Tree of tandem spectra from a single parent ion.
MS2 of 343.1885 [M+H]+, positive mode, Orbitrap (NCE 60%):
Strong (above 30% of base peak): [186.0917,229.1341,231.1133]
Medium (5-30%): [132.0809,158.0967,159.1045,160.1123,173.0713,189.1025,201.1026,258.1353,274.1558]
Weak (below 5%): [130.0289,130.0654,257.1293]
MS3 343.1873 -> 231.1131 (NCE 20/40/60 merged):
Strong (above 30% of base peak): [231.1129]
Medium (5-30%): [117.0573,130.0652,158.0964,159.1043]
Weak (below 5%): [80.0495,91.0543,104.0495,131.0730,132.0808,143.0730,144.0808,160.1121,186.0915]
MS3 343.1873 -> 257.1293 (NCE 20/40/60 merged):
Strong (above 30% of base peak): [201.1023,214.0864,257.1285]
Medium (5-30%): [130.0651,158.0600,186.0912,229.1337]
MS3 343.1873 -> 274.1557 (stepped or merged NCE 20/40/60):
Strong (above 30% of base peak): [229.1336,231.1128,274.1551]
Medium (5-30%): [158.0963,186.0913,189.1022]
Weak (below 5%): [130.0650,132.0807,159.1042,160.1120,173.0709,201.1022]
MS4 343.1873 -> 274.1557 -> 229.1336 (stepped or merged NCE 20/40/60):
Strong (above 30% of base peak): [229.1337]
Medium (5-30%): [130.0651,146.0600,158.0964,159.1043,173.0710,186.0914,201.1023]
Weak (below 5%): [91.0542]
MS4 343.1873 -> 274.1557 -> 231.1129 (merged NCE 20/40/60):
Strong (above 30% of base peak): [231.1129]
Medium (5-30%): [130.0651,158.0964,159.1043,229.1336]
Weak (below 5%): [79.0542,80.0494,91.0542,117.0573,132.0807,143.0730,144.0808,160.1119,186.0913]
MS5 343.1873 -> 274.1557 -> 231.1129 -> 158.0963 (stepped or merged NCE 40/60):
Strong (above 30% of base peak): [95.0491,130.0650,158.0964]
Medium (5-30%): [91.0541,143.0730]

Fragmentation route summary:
C17H23N6O2+ -(C4H8N4)-> C13H15N2O2+
C17H23N6O2+ -(C2H6N4)-> C15H17N2O2+
C17H23N6O2+ -(C2H3N3)-> C15H20N3O2+ -(CH3NO)-> C14H17N2O+
C17H23N6O2+ -(C2H3N3)-> C15H20N3O2+ -(C2H5N)-> C13H15N2O2+ -(C2H3NO2)-> C11H12N+
Molecular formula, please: C17H22N6O2. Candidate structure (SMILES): NC(=O)C1CCCN(c2ccc(C(=O)NCCn3cncn3)cc2)C1.
